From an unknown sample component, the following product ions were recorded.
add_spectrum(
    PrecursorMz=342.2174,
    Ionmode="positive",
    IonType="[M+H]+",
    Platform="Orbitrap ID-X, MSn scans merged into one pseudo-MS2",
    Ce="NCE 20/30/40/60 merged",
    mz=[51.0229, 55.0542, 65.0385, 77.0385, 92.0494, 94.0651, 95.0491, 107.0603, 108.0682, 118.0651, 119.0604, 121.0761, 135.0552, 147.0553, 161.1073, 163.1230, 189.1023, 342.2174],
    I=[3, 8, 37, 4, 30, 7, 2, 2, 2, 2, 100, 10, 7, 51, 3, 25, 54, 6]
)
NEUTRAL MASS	341.2103
PRECURSOR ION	C20H28N3O2+
FRAGMENTS	189.1023 C11H13N2O+; 147.0553 C8H7N2O+; 119.0604 C7H7N2+
DIAGNOSTIC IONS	77.0385 = phenyl
FORMULA	C20H27N3O2
RDBE	9
GROUPS	aniline nitrogen; urea; benzene ring; pyrrolidine
SMILES	O=C(Nc1ccccc1N1CCCC1)NC1C2CCOC2C12CCC2
